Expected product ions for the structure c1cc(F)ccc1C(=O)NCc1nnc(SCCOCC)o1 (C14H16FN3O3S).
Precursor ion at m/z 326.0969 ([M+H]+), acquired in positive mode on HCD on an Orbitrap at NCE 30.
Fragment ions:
large (>30%): 123.0237 [C7H4FO+] | medium (5-30%): 220.0518 [C10H7FN3O2+],45.0333 [C2H5O+] | small (<5%): 73.0644 [C4H9O+],61.0103 [C2H5S+]
